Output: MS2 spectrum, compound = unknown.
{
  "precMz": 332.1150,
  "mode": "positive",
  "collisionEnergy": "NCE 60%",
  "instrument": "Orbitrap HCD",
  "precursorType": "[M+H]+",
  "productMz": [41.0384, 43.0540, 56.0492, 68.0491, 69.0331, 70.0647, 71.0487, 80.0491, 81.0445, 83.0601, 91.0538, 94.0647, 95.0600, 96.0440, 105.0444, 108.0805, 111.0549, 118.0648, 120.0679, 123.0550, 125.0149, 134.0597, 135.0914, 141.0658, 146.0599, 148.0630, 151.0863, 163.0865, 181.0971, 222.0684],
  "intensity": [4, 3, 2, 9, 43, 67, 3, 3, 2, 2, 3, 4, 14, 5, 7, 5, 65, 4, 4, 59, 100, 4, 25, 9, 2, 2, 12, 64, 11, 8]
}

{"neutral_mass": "331.1088", "precursor_ion": "C17H19ClN3O2+", "fragments": "163.0865 C9H11N2O+; 135.0914 C8H11N2+; 125.0149 C7H6Cl+; 123.0550 C6H7N2O+; 111.0549 C5H7N2O+; 95.0600 C5H7N2+; 70.0647 C4H8N+; 69.0331 C4H5O+", "diagnostic_ions": "125.0149 = chlorobenzyl", "formula": "C17H18ClN3O2", "rdbe": "10", "groups": "amide; benzene ring; aryl chloride", "smiles": "Cc1ccc(=O)n(CC2CN(C(=O)Cc3ccc(Cl)cc3)C2)n1"}
